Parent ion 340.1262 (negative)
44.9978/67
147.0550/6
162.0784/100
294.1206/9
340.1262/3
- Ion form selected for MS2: [M+HCOO]-
- Candidate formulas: C12H17N5O4 (-0.2 ppm), C10H19F2N5OS (+0.5 ppm), C14H24Cl2FN (+3.4 ppm), C7H17F4N5O3 (+4.2 ppm); 10 CHNOPSFCl formulas within 5 ppm
- Top-ranked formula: C12H17N5O4
- What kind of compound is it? Nucleosides, nucleotides, and analogues > Purine nucleosides
- What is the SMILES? CN(C)c1ncnc2c1ncn2C1OC(CO)C(O)C1O
- Common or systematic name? N6,N6-Dimethyladenosine
- MS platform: Orbitrap ID-X
- CE: merged NCE 15/20/60
